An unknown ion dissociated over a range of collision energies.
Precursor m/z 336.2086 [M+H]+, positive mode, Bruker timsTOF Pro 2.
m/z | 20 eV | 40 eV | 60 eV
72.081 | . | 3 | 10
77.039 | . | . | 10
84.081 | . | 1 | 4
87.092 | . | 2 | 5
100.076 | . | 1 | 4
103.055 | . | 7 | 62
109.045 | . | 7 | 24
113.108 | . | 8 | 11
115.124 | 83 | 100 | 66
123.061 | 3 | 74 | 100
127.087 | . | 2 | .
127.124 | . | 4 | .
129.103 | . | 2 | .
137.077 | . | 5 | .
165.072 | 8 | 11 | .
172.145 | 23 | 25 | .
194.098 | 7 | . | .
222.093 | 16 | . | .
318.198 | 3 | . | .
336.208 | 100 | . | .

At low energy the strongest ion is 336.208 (C18H27FN3O2+), but at high energy 123.061 (C8H8F+) outgrows it.
Question: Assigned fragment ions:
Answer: 222.093 C12H13FNO2+; 172.145 C8H18N3O+; 165.072 C10H10FO+; 123.061 C8H8F+; 115.124 C6H15N2+; 113.108 C6H13N2+; 109.045 C7H6F+
Question: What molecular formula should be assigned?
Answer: C18H26FN3O2
Question: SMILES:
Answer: CCN1CCN(C(=O)CNC(=O)CC(C)c2ccccc2F)CC1
